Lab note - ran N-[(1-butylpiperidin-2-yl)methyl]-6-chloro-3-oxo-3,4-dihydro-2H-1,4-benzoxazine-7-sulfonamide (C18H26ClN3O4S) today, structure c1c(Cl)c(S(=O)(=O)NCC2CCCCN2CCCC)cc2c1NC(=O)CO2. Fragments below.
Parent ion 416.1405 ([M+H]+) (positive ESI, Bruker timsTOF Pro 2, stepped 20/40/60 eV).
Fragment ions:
Small peaks, 0-5%: 84.081 182.001 | Mid-size peaks, 5-30%: 140.144 98.097 112.113 100.113 | Big peaks, 30-100%: 416.141 154.160
